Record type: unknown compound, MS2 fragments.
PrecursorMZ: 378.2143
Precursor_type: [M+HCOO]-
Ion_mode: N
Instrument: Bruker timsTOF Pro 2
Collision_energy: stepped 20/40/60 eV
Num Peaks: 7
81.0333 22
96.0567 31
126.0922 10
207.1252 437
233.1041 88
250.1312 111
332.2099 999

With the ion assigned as [M+HCOO]-, the free molecule has mass 378.2143 - 44.9982 = 333.2161.
Taking C17H27N5O2 from the 10 candidates at 10 ppm (-1.1 ppm error, RDBE 7).
What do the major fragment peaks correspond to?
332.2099 C17H26N5O2-, loss of formic acid from the adduct (CH2O2)
250.1312 C11H16N5O2-, loss of C7H12O2
233.1041 C11H13N4O2-, loss of C7H15NO2
207.1252 C10H15N4O-, loss of C8H13NO3
96.0567 C4H6N3-, loss of C14H22N2O4
Possible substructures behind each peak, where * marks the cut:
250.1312 *NC(=O)Nc1cnn(CC(=O)NC2CCCC2)c1
233.1041 *C(=O)Nc1cnn(CC(=O)NC2CCCC2)c1
96.0567 *Cn1cc(N*)cn1
Our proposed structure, C1CCCC1NC(=O)Cn1cc(NC(=O)NC(CC)CC=C)cn1, matches the formula C17H27N5O2.
